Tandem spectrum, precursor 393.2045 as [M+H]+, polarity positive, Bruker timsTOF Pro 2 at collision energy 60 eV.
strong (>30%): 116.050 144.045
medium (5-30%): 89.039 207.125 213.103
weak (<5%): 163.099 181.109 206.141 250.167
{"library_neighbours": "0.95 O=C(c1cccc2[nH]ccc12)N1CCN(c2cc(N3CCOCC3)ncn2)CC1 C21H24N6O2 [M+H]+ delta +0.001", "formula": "C21H24N6O2", "fragments": "207.125 C10H15N4O+; 144.045 C9H6NO+; 116.050 C8H6N+", "smiles": "O=C(c1ccc2cc[nH]c2c1)N1CCN(c2cc(N3CCOCC3)ncn2)CC1"}
